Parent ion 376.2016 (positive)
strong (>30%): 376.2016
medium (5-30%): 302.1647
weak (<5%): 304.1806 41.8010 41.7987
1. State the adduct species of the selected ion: [M+H]+
2. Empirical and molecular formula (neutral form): C23H25N3O2
3. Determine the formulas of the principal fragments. 304.1806 C20H22N3+, 302.1647 C20H20N3+
4. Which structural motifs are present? ester, benzene ring, piperidine, pyrimidine
5. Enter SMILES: CCOC(=O)c1nc(N2CCC(Cc3ccccc3)CC2)c2ccccc2n1
6. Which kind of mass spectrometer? Orbitrap ID-X
7. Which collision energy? NCE 20%
